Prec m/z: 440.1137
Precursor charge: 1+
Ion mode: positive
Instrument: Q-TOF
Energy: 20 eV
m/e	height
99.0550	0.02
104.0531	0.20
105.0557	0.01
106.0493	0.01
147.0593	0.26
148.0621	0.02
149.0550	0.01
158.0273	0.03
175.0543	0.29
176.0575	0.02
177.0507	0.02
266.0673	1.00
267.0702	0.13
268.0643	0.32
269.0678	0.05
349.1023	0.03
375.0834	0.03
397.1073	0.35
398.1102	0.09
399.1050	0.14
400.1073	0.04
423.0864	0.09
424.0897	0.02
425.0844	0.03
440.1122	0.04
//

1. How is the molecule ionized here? [M+H]+
2. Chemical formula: C16H21ClF3N5O2S
3. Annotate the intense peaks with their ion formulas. 397.1073 C15H21ClF3N4OS+, 147.0593 C5H11N2OS+, 104.0531 C4H10NS+
4. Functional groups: amide, urea, thioether, pyridine, piperazine, trifluoromethyl, aryl chloride
5. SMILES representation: CSCCC(NC(N)=O)C(=O)N1CCN(c2ncc(C(F)(F)F)cc2Cl)CC1
6. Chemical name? (1-{4-[3-chloro-5-(trifluoromethyl)pyridin-2-yl]piperazin-1-yl}-4-(methylsulfanyl)-1-oxobutan-2-yl)urea
